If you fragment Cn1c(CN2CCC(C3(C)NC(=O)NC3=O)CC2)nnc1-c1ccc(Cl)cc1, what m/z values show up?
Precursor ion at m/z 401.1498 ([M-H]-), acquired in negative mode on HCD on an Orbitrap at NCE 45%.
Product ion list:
41.998 100 CNO-
55.030 4 C2H3N2-
111.020 30 C4H3N2O2-
112.028 78
113.036 10 C4H5N2O2-
126.044 10
189.078 5
208.110 14 C10H14N3O2-
210.125 34 C10H16N3O2-
401.152 46
